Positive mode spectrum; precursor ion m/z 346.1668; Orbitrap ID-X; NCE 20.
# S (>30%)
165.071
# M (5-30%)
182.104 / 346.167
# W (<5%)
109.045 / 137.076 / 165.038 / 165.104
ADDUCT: [M+H]+
FORMULA: C17H20FN5O2
GROUPS: urea, benzene ring, aryl fluoride
SMILES: n1c(C)nn2c1CN(C(=O)NC1CCCOc3cc(F)ccc31)CC2
